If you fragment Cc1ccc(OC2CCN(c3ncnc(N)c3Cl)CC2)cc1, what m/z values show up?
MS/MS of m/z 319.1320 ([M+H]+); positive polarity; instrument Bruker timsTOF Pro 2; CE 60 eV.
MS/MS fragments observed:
>30%: 129.0100,143.0252,147.0676,157.0289 [C5H6ClN4+],177.1144 [C9H13N4+] | 5-30%: 95.0487 [C6H7O+],135.0678,169.0289 [C6H6ClN4+]
